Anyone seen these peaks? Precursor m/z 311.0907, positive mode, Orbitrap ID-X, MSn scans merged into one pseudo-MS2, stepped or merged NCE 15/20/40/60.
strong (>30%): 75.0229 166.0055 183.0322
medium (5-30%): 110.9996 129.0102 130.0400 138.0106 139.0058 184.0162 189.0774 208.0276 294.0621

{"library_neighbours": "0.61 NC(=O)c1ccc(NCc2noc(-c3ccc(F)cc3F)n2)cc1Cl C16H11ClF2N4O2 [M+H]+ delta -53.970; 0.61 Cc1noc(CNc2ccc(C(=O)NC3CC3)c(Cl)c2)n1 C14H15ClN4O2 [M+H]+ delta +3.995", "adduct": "[M+H]+", "formula": "C13H15ClN4O3", "fragments": "183.0322 C8H8ClN2O+, 166.0055 C8H5ClNO+, 75.0229 C6H3+", "groups": "amide, methoxy, aniline nitrogen, benzene ring, aryl chloride", "smiles": "COCCc1nc(CNc2ccc(Cl)cc2C(N)=O)no1"}
